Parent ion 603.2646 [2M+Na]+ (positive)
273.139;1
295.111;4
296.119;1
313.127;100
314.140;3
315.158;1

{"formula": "C14H18N4O3", "instrument": "Bruker timsTOF Pro 2", "collision_energy": "40 eV", "ccs": "248.9"}
